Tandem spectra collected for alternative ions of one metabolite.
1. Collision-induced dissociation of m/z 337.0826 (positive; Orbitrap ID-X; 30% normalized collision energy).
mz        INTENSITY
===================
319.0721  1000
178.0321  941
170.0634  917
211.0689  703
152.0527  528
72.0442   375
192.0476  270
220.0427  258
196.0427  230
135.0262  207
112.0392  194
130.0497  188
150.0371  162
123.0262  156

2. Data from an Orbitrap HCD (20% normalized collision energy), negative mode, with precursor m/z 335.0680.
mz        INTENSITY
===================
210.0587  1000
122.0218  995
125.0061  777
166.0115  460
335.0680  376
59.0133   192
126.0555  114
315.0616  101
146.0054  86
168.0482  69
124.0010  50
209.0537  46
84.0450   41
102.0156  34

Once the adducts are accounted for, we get 336.0753 from 337.0826 as [M+H]+; 336.0753 from 335.0680 as [M-H]-.
- So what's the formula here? C13H15F3N2O3S
- Assigned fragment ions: from the [M-H]- precursor, 315.0616 C13H13F2N2O3S-, 210.0587 C10H12NO2S-, 146.0054 C5H2F2NO2-, 126.0555 C6H8NO2-, 122.0218 C4H3F3N-
- What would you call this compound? 3-oxo-3-[2-(thiophen-2-yl)morpholin-4-yl]-N-(2,2,2-trifluoroethyl)propanamide
- Which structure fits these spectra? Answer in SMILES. O=C(CC(=O)N1CCOC(c2cccs2)C1)NCC(F)(F)F
